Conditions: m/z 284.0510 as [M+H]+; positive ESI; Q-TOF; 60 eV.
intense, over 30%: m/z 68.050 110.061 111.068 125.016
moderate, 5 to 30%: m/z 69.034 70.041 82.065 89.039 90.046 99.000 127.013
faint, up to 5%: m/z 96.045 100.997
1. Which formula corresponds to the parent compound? C13H14ClNO2S
2. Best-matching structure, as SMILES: Cc1nc(CS(=O)Cc2ccc(Cl)cc2)oc1C
